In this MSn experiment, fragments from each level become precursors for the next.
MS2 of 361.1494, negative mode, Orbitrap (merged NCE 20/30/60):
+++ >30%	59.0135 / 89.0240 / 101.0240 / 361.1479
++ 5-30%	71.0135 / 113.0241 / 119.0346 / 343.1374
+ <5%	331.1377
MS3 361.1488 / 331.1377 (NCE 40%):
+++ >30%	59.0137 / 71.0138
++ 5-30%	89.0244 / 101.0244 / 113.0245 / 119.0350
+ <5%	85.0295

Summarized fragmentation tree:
C16H25O9-, minus CH2O gives C15H23O8-
1. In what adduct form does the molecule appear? [M-H]-
2. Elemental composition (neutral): C16H26O9
3. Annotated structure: CC1=C(COC2OC(CO)C(O)C(O)C2O)C(C(CO)C(=O)O)CC1
